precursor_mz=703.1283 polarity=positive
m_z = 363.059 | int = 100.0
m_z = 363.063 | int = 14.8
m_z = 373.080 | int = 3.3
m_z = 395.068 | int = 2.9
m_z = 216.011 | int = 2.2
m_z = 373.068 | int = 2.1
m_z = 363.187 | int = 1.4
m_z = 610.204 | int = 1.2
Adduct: [2M+Na]+
Formula: C15H14F2N2O3S
Smiles: N(c1cc(C)ccc1F)S(=O)(=O)c1ccc(F)c(NC(C)=O)c1
Instrument: Bruker timsTOF Pro 2
Collision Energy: 20 eV
Ccs: 249.0
